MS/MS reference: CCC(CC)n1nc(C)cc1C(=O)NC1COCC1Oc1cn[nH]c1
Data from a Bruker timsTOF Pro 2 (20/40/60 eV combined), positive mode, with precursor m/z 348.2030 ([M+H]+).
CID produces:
109.0403 81
126.0670 5
135.0561 7
153.0666 6
178.0982 9
260.1143 5
278.1253 100
348.2037 9
CCS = 186.4
